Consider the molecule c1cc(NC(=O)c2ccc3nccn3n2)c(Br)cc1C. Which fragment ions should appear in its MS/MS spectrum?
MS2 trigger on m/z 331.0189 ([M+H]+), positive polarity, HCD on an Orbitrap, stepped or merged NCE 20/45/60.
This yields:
peak_mz	RelativeIntensity
93.0443	3
104.0491	5
105.0570	15
119.0475	6
120.0553	56
156.9645	3
183.9757	62
211.9707	9
331.0186	100
